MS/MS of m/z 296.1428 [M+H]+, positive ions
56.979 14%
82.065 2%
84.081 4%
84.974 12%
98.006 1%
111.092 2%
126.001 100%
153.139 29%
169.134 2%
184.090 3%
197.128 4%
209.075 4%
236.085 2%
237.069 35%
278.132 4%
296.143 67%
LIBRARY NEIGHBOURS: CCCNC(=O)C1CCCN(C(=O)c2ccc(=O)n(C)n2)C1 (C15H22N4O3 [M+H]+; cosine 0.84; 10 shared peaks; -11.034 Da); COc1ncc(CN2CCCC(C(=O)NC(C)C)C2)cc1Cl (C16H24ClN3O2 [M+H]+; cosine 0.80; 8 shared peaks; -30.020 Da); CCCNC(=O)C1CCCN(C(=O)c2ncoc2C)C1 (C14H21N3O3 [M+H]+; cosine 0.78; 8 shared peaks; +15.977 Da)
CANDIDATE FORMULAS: C14H21N3O2S (+0.3 ppm), C14H18F5N (-1.4 ppm), C11H22FN3O3S (-3.6 ppm), C11H19F2N3O4 (+3.9 ppm); 10 CHNOPSFCl formulas within 5 ppm
FORMULA: C14H21N3O2S
FRAGMENTS: 278.132 C14H20N3OS+, 237.069 C11H13N2O2S+, 209.075 C10H13N2OS+, 197.128 C10H17N2O2+, 153.139 C9H17N2+, 126.001 C5H4NOS+, 84.081 C5H10N+
SMILES: CCCNC(=O)C1CCCN(C(=O)c2csnc2C)C1
INSTRUMENT: Orbitrap ID-X
COLLISION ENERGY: stepped or merged NCE 15/20/30/60
